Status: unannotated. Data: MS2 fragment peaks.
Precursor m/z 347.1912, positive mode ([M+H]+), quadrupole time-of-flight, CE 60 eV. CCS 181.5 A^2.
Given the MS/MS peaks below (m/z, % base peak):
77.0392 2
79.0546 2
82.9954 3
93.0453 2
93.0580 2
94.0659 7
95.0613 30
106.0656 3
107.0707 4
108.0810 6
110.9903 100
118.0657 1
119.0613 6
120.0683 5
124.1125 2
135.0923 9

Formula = C18H26N4OS
Smiles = c1(C2C(CN(C)C(=O)c3cccs3)CCCN2CC)cnn(C)c1
Name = N-{[(2R,3S)-1-ethyl-2-(1-methyl-1H-pyrazol-4-yl)piperidin-3-yl]methyl}-N-methylthiophene-2-carboxamide
